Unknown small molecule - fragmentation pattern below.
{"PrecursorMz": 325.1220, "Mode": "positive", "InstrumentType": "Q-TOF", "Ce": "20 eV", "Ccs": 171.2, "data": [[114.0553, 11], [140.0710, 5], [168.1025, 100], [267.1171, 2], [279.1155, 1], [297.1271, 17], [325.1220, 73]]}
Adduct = [M+H]+
Precursor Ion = C15H21N2O4S+
Fragments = 297.1271 C14H21N2O3S+, 168.1025 C9H14NO2+, 140.0710 C7H10NO2+, 114.0553 C5H8NO2+
Formula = C15H20N2O4S
Smiles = O=C1OCCC1N1CCCC(NS(=O)(=O)c2ccccc2)C1
